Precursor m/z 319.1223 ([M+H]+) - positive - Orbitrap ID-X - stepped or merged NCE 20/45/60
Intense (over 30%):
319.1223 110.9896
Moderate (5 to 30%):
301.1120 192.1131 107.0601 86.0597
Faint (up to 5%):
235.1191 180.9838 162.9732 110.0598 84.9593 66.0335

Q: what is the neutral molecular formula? C15H18N4O2S. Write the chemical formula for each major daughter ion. 301.1120 C15H17N4OS+, 192.1131 C10H14N3O+, 110.9896 C5H3OS+, 107.0601 C6H7N2+, 86.0597 C4H8NO+. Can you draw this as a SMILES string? c1ccsc1C(=O)NCc1nc(C)cc(N2CCOCC2)n1.
